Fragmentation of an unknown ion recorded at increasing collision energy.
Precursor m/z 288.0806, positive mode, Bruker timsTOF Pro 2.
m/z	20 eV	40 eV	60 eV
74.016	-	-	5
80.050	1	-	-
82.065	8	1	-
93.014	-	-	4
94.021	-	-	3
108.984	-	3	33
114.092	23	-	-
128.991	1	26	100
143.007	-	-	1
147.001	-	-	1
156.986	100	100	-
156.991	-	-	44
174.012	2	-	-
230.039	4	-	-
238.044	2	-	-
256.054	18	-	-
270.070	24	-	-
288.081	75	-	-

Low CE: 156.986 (C7H3ClFO+) most intense. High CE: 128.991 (C6H3ClF+) most intense.
{"adduct": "[M+H]+", "fragments": "270.070 C13H14ClFNO2+, 256.054 C12H12ClFNO2+, 156.986 C7H3ClFO+, 128.991 C6H3ClF+, 114.092 C6H12NO+, 108.984 C6H2Cl+", "formula": "C13H15ClFNO3", "smiles": "COC1CC(CO)N(C(=O)c2cccc(F)c2Cl)C1", "name": "[(2S,4R)-1-(2-chloro-3-fluorobenzoyl)-4-methoxypyrrolidin-2-yl]methanol"}
